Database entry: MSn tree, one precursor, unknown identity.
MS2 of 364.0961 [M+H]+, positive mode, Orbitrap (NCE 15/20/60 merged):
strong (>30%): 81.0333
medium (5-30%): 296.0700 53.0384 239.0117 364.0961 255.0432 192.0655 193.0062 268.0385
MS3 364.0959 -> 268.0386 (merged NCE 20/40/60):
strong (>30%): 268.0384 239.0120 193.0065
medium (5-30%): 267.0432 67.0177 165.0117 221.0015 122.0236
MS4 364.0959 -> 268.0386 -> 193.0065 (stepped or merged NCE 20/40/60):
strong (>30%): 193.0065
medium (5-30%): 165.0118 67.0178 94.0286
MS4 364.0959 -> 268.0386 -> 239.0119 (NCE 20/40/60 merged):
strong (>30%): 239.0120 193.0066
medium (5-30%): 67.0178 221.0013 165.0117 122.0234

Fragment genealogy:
C16H18N3O5S+ -(C6H8O)-> C10H10N3O4S+ -(C2H5NO2)-> C8H5N2O2S+
C16H18N3O5S+ -(C6H8O)-> C10H10N3O4S+ -(CH3N)-> C9H7N2O4S+
Q: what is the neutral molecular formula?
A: C16H17N3O5S
Q: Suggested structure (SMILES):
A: CCOC(=O)c1csc(NC(=O)C2CC(=O)N(Cc3ccco3)C2)n1
